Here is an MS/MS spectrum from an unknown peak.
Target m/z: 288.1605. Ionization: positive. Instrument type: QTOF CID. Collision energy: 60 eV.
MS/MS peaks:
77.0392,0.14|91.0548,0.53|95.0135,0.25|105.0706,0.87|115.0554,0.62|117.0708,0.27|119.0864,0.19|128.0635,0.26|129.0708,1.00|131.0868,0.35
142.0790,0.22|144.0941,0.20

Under [M+H]+, neutral M equals 288.1605 - 1.0073 = 287.1532 Da.
Accurate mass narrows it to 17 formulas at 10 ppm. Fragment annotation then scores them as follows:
C17H21NO3 +3.8 ppm, 100%
C15H18FN5 -4.9 ppm, 95%
C11H22N5O2P +7.4 ppm, 67%
C10H18FN7O2 +9.1 ppm, 67%
Annotation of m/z 95.0135 as C5H3O2+ requires C17H21NO3; C15H18FN5 cannot supply it.
The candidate C17H21NO3 wins on explained fragment intensity; error +3.8 ppm, RDBE 8.
Top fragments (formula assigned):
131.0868 C10H11+, loss of C7H11NO3
129.0708 C10H9+, loss of C7H13NO3
128.0635 C10H8+, loss of C7H14NO3
117.0708 C9H9+, loss of C8H13NO3
115.0554 C9H7+, loss of C8H15NO3
105.0706 C8H9+, loss of C9H13NO3
91.0548 C7H7+, loss of C10H15NO3; benzyl/tropylium
Pretty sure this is 1-[2-methyl-4-(2-methylphenyl)pyrrolidine-1-carbonyl]cyclopropane-1-carboxylic acid, C17H21NO3, SMILES Cc1ccccc1C1CC(C)N(C(=O)C2(C(=O)O)CC2)C1.
